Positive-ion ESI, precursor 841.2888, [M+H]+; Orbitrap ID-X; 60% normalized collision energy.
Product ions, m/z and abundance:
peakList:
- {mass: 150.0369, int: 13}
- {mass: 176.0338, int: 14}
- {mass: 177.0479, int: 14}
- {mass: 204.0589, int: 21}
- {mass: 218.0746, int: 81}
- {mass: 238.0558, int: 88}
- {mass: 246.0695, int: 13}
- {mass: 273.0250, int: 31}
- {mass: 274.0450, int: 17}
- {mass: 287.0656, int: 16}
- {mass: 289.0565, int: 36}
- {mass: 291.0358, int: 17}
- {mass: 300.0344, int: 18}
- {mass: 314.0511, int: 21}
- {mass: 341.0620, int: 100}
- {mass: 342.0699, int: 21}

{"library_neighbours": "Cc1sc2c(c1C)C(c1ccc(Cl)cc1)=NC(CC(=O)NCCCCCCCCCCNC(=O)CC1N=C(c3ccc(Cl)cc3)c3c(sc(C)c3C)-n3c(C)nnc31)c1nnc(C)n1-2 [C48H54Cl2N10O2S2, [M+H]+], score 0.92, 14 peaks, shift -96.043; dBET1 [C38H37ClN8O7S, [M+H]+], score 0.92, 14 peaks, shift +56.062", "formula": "C42H45ClN8O7S", "fragments": "341.0620 C17H14ClN4S+; 314.0511 C16H13ClN3S+; 246.0695 C12H12N3OS+; 218.0746 C11H12N3S+; 204.0589 C10H10N3S+", "smiles": "n1nc(C)n2c1C(CC(=O)NCCCCCCCCNC(=O)COc1cccc3c1C(=O)N(C1CCC(=O)NC1=O)C3=O)N=C(c1ccc(Cl)cc1)c1c-2sc(C)c1C", "name": "dBET6"}
